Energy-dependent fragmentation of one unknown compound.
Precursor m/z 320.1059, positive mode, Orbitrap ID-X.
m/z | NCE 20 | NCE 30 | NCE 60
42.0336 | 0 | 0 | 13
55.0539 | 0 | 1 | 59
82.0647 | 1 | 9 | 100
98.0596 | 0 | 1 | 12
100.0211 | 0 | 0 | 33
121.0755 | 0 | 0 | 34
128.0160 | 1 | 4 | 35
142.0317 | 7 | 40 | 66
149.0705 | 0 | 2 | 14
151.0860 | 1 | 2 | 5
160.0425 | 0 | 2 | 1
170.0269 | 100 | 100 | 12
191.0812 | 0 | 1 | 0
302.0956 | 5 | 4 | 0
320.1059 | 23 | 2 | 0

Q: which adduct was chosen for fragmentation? [M+H]+. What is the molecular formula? C15H17N3O3S. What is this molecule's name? N-[4-(acetylamino)phenyl]-2-[(4,5-dimethyl-1,3-oxazol-2-yl)sulfanyl]acetamide. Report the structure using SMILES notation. CC(=O)Nc1ccc(NC(=O)CSc2nc(C)c(C)o2)cc1.
